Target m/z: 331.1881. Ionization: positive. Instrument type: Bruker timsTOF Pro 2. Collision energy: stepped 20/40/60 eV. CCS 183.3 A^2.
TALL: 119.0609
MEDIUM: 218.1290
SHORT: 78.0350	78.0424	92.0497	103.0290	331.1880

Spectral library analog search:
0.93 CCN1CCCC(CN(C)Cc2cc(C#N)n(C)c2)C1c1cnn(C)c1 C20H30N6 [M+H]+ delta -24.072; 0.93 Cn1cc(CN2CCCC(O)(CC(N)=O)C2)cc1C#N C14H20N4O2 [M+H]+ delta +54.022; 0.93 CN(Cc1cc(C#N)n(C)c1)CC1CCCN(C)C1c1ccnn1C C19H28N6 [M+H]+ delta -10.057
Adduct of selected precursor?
[M+H]+
Give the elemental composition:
C16H22N6O2
The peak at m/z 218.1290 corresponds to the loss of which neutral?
C4H7N3O
Can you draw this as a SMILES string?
CCn1c(C2CC(OC)CN2Cc2cc(C#N)n(C)c2)n[nH]c1=O
